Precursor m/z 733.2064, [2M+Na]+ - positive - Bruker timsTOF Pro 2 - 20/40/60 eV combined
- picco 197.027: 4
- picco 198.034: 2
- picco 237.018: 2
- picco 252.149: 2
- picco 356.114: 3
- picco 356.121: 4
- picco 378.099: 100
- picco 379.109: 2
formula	C16H21NO6S
fragments	378.099 C16H21NNaO6S+; 197.027 C9H9O3S+
smiles	Cc1ccc(S(C)(=O)=O)cc1C(=O)N(CC(=O)O)C1CCOCC1
